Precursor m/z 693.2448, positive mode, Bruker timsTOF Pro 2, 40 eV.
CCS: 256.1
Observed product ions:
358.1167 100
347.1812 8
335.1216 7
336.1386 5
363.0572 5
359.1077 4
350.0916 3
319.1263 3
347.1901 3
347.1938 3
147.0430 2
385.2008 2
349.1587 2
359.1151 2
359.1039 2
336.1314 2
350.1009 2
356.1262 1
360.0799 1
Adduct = [2M+Na]+
Formula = C19H17N3O3
Fragments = 358.1167 C19H17N3NaO3+
Smiles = CN(Cc1nc2ccccc2c(=O)[nH]1)C(=O)c1ccc2c(c1)COC2
